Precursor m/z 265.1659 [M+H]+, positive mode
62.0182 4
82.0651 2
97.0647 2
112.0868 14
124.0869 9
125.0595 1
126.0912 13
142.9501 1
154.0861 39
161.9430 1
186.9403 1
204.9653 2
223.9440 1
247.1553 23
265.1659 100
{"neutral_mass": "264.1586", "candidate_formulas": "C13H20N4O2 (0.0 ppm), C13H28OS2 (+1.8 ppm), C8H21ClN8 (+3.2 ppm), C10H21FN4O3 (-4.3 ppm)", "formula": "C13H20N4O2", "neutral_losses": "H2O (water) to 247.1553", "smiles": "n1(C)ncc(NC(=O)C23CNCC2CCOC3)c1C", "instrument": "Orbitrap ID-X", "collision_energy": "20% (normalized)"}
